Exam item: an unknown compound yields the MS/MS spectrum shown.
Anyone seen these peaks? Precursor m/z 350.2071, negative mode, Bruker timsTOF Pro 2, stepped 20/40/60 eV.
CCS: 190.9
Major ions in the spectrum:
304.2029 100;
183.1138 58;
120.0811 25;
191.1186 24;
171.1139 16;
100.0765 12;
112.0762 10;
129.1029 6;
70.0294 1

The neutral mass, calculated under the [M+HCOO]- assumption, is 350.2071 - 44.9982 = 305.2089 Da.
Of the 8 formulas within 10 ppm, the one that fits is C17H27N3O2 (-4.7 ppm, RDBE 6).
What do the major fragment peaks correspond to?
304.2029 C17H26N3O2-, loss of formic acid from the adduct (CH2O2)
191.1186 C11H15N2O-, loss of C7H13NO3
183.1138 C9H15N2O2-, loss of C9H13NO2
171.1139 C8H15N2O2-, loss of C10H13NO2
120.0811 C8H10N-, loss of C10H18N2O4
Fragmentation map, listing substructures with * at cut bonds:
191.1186 *NC(=O)CCNc1cc(C)cc(C)c1
183.1138 *CCC(=O)NCCC(=O)NC(C)C
171.1139 *CC(=O)NCCC(=O)NC(C)C
120.0811 *Nc1cc(C)cc(C)c1
So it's Cc1cc(C)cc(NCCC(=O)NCCC(=O)NC(C)C)c1, which fits C17H27N3O2.
